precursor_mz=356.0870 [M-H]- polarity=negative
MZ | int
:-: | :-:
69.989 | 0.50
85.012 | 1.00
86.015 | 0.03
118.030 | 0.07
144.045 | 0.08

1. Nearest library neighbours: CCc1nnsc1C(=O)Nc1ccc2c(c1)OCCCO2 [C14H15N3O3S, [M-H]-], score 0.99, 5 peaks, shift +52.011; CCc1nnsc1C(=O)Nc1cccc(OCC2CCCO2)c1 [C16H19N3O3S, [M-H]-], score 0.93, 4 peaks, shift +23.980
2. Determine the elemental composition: C18H16FN3O2S
3. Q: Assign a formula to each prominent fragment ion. 118.030 C7H4NO-
4. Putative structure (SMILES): CCc1nnsc1C(=O)Nc1cccc(OCc2ccc(F)cc2)c1
5. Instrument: Bruker timsTOF Pro 2
6. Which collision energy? 60 eV
7. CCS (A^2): 187.8
